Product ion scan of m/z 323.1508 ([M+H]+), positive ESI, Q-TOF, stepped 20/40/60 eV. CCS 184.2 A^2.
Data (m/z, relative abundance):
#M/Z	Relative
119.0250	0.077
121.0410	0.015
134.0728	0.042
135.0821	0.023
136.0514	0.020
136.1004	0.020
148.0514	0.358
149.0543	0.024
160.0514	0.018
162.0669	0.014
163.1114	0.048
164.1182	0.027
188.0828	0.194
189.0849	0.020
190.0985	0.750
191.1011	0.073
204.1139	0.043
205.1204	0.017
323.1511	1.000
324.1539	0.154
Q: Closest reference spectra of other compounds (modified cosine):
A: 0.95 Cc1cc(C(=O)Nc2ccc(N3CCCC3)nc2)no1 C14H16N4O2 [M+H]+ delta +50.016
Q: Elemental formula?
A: C18H18N4O2
Q: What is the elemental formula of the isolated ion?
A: C18H19N4O2+
Q: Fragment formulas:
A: 204.1139 C11H14N3O+, 190.0985 C10H12N3O+, 188.0828 C10H10N3O+, 148.0514 C7H6N3O+, 134.0728 C7H8N3+, 119.0250 C6H3N2O+
Q: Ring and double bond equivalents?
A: 12
Q: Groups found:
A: amide, benzene ring, pyridine, pyrrolidine
Q: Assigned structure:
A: O=C(Cc1noc2ccccc12)Nc1ccc(N2CCCC2)nc1
